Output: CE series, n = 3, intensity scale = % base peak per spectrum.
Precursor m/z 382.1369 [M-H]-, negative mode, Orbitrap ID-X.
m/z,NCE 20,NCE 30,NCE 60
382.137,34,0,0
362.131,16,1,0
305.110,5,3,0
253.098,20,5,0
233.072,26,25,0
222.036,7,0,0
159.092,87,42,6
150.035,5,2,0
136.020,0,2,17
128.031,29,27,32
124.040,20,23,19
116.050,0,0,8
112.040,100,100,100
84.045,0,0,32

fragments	362.131 C21H17FN3O2-; 253.098 C15H13N2O2-; 159.092 C10H11N2-; 136.020 C7H3FNO-; 128.031 C6H4F2N-; 124.040 C6H6NO2-; 112.040 C5H6NO2-; 84.045 C4H6NO-
formula	C21H19F2N3O2
smiles	CN(Cc1cc2ccccc2[nH]1)C(=O)C1CC(=O)N(c2c(F)cccc2F)C1
